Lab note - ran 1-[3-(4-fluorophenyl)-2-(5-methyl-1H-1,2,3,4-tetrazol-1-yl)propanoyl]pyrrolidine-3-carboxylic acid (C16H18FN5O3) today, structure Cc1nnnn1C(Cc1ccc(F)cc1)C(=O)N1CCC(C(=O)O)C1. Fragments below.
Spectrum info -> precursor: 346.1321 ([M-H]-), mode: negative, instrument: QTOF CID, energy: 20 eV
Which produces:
high (>30%): [346.131,83.036]
mid (5-30%): [316.122,277.099,262.089,233.110,114.056]
low (<5%): [167.046]
Ion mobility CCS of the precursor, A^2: 183.6
